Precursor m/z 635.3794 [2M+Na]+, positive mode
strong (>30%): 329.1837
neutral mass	306.1943
formula	C17H26N2O3
rdbe	6
instrument	Bruker timsTOF Pro 2
collision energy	20 eV
ccs	254.2
